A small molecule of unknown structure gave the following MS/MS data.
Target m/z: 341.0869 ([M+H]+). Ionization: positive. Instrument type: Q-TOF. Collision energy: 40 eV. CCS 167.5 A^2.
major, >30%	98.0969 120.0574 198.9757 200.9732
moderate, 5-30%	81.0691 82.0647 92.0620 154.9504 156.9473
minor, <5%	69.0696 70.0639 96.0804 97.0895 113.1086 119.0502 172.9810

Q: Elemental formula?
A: C15H21BrN2O2
Q: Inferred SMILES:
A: CC(Oc1cccc(Br)c1)C(=O)N1CCC(N)CC1C
Q: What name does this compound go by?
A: 1-(4-amino-2-methylpiperidin-1-yl)-2-(3-bromophenoxy)propan-1-one
